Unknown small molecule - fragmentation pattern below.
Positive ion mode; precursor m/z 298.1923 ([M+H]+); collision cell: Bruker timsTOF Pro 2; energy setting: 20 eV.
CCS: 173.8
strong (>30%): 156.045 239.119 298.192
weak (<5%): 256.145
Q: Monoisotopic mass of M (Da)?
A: 297.1841
Q: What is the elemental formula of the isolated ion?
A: C18H24N3O+
Q: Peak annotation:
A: 256.145 C15H18N3O+; 239.119 C15H15N2O+; 156.045 C10H6NO+
Q: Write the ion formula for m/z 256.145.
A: C15H18N3O+
Q: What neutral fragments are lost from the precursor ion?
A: C3H6 (propene) to 256.145
Q: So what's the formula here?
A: C18H23N3O
Q: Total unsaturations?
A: 9
Q: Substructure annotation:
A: amide; secondary amine; benzene ring; pyridine; piperidine
Q: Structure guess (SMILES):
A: CC(C)NC1CCCN(C(=O)c2ccc3cccnc3c2)C1
Q: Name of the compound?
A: N-(propan-2-yl)-1-(quinoline-7-carbonyl)piperidin-3-amine
